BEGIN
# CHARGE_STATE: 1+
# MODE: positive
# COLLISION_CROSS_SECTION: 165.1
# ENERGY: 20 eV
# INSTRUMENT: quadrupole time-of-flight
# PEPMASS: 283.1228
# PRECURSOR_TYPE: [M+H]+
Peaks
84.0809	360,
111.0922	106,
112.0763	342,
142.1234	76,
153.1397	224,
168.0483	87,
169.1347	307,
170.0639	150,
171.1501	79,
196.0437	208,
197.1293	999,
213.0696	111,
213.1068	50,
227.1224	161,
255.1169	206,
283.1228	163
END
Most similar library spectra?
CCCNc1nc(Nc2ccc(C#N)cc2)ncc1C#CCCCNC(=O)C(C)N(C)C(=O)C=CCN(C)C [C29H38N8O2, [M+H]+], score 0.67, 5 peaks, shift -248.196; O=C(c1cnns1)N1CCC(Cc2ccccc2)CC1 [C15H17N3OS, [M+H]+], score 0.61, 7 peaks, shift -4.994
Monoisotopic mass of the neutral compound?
282.1150
Which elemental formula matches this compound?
C12H18N4O2S
Identify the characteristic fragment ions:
84.0809 = tetrahydropyridinium (piperidine type)
Candidate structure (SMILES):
C(C)CNC(=O)C1CCCN(C(=O)c2cnns2)C1
